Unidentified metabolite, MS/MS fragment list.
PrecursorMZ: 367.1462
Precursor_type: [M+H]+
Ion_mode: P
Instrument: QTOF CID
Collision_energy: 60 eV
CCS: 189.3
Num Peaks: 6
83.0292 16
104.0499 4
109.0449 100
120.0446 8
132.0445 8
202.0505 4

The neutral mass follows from [M+H]+ as 367.1462 - 1.0073 = 366.1389 Da.
Mass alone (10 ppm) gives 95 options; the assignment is C21H19FN2O3, error +2.6 ppm, RDBE 13.
Top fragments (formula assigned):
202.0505 C11H8NO3+, loss of C10H12FN
132.0445 C8H6NO+, loss of C13H14FNO2
120.0446 C7H6NO+, loss of C14H14FNO2
109.0449 C7H6F+, loss of C14H14N2O3; fluorobenzyl
104.0499 C7H6N+, loss of C14H14FNO3
Correct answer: C=CCN(Cc1ccccc1F)C(=O)c1ccc(N2C(=O)CCC2=O)cc1 with formula C21H19FN2O3
